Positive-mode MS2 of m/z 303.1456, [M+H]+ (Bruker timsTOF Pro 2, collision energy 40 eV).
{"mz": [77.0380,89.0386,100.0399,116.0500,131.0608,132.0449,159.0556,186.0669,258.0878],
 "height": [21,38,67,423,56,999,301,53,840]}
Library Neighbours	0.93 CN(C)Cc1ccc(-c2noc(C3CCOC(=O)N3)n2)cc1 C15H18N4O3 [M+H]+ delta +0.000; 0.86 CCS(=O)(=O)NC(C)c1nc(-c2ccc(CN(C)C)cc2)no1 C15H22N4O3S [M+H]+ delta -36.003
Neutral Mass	302.1379
Formula	C15H18N4O3
Precursor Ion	C15H19N4O3+
Fragments	258.0878 C13H12N3O3+, 159.0556 C9H7N2O+, 116.0500 C8H6N+
Rdbe	9
Groups	tertiary amine, carbamate, benzene ring
Smiles	O1C(=O)NC(c2nc(-c3ccc(CN(C)C)cc3)no2)C1C
